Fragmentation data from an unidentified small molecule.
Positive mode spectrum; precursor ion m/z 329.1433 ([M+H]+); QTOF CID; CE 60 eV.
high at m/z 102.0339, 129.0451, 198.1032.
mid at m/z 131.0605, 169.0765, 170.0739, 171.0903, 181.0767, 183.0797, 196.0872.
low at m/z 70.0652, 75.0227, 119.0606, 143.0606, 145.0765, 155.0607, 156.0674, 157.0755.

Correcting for [M+H]+, the parent compound comes out at 329.1433 - 1.0073 = 328.1360 Da.
48 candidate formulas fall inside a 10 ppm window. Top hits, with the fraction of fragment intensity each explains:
C17H20N4OS +0.7 ppm, 97%
C19H21ClN2O +5.4 ppm, 97%
C10H17FN10S +5.4 ppm, 97%
C18H21N2O2P +6.0 ppm, 97%
Explained-intensity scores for C17H20N4OS and C19H21ClN2O are indistinguishable; the molecular formula is C17H20N4OS (+0.7 ppm, RDBE 10).
What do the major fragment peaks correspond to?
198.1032 C12H12N3+, loss of C5H9NOS
196.0872 C12H10N3+, loss of C5H11NOS
181.0767 C12H9N2+, loss of C5H12N2OS
171.0903 C11H11N2+, loss of C6H10N2OS
169.0765 C11H9N2+, loss of C6H12N2OS
131.0605 C8H7N2+, loss of C9H14N2OS
129.0451 C8H5N2+, loss of C9H16N2OS
Structure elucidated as O=C(C1CCCN1c1cnc2ccccc2n1)N1CCSCC1; its formula is C17H20N4OS.
